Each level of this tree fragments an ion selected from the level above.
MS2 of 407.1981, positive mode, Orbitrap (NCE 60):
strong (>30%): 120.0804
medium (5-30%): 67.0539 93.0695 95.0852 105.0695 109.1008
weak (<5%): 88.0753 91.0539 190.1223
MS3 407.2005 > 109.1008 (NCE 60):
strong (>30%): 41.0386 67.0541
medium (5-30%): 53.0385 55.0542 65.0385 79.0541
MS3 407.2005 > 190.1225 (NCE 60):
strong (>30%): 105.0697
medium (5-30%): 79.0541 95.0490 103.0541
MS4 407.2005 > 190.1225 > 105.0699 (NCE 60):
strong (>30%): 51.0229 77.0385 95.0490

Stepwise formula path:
C21H31N2O4S+ -(C13H18N2O4S)-> C8H13+
C21H31N2O4S+ -(C9H15NO3S)-> C12H16NO+ -(C4H7NO)-> C8H9+
Adduct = [M+H]+
Formula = C21H30N2O4S
Smiles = O=C(CC1CC2CCC1C2)NCc1ccccc1CS(=O)(=O)N1CCOCC1
